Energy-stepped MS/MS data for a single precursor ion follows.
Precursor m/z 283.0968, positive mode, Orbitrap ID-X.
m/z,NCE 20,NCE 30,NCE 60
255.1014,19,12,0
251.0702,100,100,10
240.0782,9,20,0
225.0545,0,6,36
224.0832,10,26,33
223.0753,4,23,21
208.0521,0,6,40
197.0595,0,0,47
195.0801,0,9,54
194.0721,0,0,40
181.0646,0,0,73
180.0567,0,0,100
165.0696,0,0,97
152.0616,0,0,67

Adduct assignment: [M+H-H2O]+
Identify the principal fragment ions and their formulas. 255.1014 C16H15O3+; 251.0702 C16H11O3+; 240.0782 C15H12O3+; 225.0545 C14H9O3+; 224.0832 C15H12O2+; 223.0753 C15H11O2+; 208.0521 C14H8O2+; 195.0801 C14H11O+
Neutral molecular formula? C17H16O5
Structure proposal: COc1cccc(C(O)C2OC(=O)c3ccccc32)c1OC
